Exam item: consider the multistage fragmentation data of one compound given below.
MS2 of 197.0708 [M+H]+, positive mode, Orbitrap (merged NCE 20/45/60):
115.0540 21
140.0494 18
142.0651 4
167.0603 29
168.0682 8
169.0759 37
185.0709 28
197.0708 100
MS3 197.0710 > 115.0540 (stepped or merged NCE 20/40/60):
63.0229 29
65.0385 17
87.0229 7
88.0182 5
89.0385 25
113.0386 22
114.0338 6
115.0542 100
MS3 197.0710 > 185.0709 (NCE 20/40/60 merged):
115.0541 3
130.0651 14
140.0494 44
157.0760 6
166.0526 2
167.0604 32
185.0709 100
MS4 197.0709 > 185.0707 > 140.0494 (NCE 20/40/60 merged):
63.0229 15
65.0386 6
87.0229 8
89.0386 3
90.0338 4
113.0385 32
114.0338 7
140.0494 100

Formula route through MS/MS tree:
C12H9N2O+ -(C)-> C11H9N2O+ -(CH3NO)-> C10H6N+
1. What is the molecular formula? C12H8N2O
2. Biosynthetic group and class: Alkaloids > Tryptophan alkaloids
3. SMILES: O=Cc1nccc2c1[nH]c1ccccc12
4. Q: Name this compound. 9H-pyrido[3,4-b]indole-1-carbaldehyde
